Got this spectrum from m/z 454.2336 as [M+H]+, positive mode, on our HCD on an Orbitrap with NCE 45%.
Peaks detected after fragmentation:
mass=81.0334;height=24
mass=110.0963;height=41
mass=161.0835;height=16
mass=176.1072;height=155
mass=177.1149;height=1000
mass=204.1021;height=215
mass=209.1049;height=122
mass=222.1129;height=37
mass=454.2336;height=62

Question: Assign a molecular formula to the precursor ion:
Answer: C25H32N3O5+
Question: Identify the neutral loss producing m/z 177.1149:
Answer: C14H17N2O4
Question: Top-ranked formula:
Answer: C25H31N3O5
Question: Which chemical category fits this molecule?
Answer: Organoheterocyclic compounds / Azoles
Question: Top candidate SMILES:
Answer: CCc1cc(-c2noc(-c3cc(OC)nc(C4CCCC4)c3)n2)cc(C)c1OCC(O)CO
Question: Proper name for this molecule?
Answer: Cenerimod
